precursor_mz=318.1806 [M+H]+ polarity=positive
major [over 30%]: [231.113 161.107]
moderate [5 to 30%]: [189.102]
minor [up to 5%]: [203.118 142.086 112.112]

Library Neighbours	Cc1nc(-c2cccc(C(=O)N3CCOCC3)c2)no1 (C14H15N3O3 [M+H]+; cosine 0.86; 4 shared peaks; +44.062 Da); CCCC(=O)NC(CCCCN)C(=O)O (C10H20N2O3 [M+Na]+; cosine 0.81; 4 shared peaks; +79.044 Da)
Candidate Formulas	C14H27ClF3NO (0.0 ppm), C11H24N7O2P (+1.3 ppm), C17H23N3O3 (-1.9 ppm), C12H23F4N3O2 (+2.2 ppm); 13 CHNOPSFCl formulas within 5 ppm
Formula	C17H23N3O3
Precursor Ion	C17H24N3O3+
Fragments	231.113 C13H15N2O2+; 203.118 C12H15N2O+; 189.102 C11H13N2O+; 161.107 C10H13N2+
Smiles	CC1(C)Nc2ccccc2N(CCC(=O)N2CCOCC2)C1=O
Name	3,3-dimethyl-1-[3-(4-morpholinyl)-3-oxopropyl]-3,4-dihydro-2(1H)-quinoxalinone
Instrument	Orbitrap ID-X
Collision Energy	NCE 30
